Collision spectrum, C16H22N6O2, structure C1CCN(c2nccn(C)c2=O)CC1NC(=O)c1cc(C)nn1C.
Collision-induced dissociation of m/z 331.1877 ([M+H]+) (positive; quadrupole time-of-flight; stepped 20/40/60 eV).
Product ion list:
83.0606 = 35; 109.0398 = 31; 109.0762 = 25; 111.0555 = 76; 123.0558 = 526; 126.0667 = 46; 138.0666 = 304; 148.0595 = 26; 150.0669 = 47; 151.0875 = 38; 163.0840 = 42; 164.0827 = 383; 192.1139 = 737; 206.1292 = 139; 235.1189 = 25; 331.1883 = 999.
